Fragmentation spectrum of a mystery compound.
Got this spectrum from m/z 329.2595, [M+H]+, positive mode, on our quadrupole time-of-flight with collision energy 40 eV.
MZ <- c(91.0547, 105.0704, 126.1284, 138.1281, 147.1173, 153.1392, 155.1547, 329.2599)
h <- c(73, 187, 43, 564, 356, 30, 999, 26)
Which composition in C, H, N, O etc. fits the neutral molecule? C21H32N2O. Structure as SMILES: C1(C2CCN(C(=O)Cc3ccc(CC(C)C)cc3)CC2)CCNC1.
